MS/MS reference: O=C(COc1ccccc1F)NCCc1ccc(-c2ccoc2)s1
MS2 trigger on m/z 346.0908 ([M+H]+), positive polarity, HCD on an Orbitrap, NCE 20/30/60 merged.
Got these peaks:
97.0445 3 C6H6F+
105.0696 4
115.0540 30
116.0618 8
125.0395 6 C7H6FO+
134.0183 22 C8H6S+
135.0261 3 C8H7S+
144.0568 4
147.0262 2 C9H7S+
148.0341 3 C9H8S+
149.0418 11 C9H9S+
159.0262 3 C10H7S+
170.0612 16 C8H9FNO2+
177.0368 100 C10H9OS+
346.0902 3 C18H17FNO3S+
